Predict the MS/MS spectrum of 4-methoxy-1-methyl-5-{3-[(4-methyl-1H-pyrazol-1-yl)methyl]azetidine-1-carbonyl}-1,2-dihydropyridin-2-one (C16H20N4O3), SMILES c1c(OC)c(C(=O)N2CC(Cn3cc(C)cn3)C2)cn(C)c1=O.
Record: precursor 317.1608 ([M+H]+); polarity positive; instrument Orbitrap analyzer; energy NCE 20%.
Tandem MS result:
strong (>30%): 317.1606 [C16H21N4O3+]
medium (5-30%): 166.0498 [C8H8NO3+] 153.1021 [C8H13N2O+] 235.1078 [C12H15N2O3+] 178.0975 [C9H12N3O+]
